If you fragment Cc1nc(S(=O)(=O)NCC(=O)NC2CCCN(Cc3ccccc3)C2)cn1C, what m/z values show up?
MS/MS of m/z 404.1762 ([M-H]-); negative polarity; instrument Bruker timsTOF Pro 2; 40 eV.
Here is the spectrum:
-----
95.0610,0.136
111.0575,0.025
122.0715,0.152
159.0232,1.000
174.0345,0.379
214.0283,0.151
404.1771,0.233
-----
Ion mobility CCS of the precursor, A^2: 199.2
